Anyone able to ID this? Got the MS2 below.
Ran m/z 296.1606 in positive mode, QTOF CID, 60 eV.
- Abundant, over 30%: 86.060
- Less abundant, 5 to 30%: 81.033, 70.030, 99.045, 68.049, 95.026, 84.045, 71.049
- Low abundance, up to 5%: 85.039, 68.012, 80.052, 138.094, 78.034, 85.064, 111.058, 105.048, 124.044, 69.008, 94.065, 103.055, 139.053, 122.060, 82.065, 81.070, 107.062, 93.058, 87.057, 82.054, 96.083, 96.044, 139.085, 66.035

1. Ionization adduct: [M+H]+
2. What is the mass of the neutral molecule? 295.1532
3. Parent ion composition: C14H22N3O4+
4. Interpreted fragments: 99.045 C5H7O2+; 95.026 C4H3N2O+; 86.060 C4H8NO+; 84.045 C4H6NO+; 81.033 C5H5O+; 71.049 C4H7O+; 70.030 C3H4NO+; 68.049 C4H6N+
5. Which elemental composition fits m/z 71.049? C4H7O+
6. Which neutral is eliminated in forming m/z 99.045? C9H15N3O2
7. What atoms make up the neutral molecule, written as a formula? C14H21N3O4
8. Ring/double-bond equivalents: 6
9. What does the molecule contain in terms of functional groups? amide, morpholine
10. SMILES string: C1(C(=O)N2CCOCC2c2noc(C)n2)CC(OCC)C1
